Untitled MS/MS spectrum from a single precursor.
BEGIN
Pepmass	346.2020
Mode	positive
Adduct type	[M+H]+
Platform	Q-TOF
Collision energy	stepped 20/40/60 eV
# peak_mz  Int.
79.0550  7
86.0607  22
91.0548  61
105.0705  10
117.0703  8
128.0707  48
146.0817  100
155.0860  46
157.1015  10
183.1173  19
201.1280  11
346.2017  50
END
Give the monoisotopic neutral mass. 345.1940. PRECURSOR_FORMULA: C20H28NO4+. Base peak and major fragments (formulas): 155.0860 C12H11+; 146.0817 C6H12NO3+; 128.0707 C6H10NO2+; 91.0548 C7H7+; 86.0607 C4H8NO+. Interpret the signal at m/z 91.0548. C7H7+. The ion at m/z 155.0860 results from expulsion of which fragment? C8H17NO4. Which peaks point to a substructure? 91.0548 = benzyl/tropylium. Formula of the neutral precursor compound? C20H27NO4. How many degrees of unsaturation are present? 8. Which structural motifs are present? carboxylic acid; amide; benzene ring; morpholine. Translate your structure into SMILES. C1CC(c2ccccc2)CCC1CC(=O)N1CCOC(CC(=O)O)C1. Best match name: 2-{4-[2-(4-phenylcyclohexyl)acetyl]morpholin-2-yl}acetic acid.
